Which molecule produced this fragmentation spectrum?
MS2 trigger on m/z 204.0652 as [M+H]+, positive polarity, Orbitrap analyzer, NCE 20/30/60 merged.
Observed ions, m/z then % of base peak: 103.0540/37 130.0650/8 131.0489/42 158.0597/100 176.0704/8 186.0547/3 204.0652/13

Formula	C11H9NO3
Smiles	c1cccc2c(=O)[nH]c(CC(=O)O)cc12
